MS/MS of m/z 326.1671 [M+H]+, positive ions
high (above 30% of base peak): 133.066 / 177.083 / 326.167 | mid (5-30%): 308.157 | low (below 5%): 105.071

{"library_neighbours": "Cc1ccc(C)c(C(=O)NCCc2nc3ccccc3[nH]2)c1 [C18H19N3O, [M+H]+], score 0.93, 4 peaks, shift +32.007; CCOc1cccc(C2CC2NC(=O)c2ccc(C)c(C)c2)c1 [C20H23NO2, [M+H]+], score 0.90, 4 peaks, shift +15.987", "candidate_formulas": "C19H20FN3O (+2.4 ppm), C14H23N5O2S (+7.9 ppm), C10H24ClN7O3 (-9.5 ppm); 30 CHNOPSFCl formulas within 10 ppm", "formula": "C19H20FN3O", "precursor_ion": "C19H21FN3O+", "rdbe": "11", "smiles": "Cc1ccc(C(=O)NCCc2nc3c(F)cccc3n2C)c(C)c1", "instrument": "Bruker timsTOF Pro 2", "collision_energy": "20 eV", "ccs": "179.3"}
